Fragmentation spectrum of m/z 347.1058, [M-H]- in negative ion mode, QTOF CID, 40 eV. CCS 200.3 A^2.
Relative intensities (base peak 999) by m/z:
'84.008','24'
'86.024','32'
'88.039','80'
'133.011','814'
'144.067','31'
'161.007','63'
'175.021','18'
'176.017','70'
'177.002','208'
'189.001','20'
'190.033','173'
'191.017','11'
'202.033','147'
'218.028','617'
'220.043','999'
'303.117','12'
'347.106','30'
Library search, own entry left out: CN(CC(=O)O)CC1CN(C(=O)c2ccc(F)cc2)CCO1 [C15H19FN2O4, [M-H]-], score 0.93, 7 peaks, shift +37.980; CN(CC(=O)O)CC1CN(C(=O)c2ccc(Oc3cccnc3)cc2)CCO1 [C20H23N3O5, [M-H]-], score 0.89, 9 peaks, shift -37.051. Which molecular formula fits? C17H20N2O4S. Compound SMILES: C(=O)(c1ccc2sccc2c1)N1CCOC(CN(C)CC(=O)O)C1.
